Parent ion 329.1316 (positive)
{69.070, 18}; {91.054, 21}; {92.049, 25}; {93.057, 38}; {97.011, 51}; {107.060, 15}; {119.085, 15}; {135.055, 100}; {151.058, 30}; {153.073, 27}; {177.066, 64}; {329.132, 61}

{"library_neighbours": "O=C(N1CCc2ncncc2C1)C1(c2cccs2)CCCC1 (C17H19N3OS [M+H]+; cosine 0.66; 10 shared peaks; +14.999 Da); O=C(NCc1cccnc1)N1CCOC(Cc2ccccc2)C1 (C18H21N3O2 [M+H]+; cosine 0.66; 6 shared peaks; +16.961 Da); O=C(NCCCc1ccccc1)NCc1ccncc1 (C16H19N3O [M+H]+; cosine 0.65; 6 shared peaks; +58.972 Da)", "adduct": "[M+H]+", "formula": "C18H20N2O2S", "precursor_ion": "C18H21N2O2S+", "fragments": "177.066 C9H9N2O2+, 135.055 C7H7N2O+, 97.011 C5H5S+", "smiles": "CC(=O)Nc1cccc(NC(=O)C2(c3cccs3)CCCC2)c1", "instrument": "Orbitrap ID-X, MSn scans merged into one pseudo-MS2", "collision_energy": "merged NCE 20/30/40/60"}
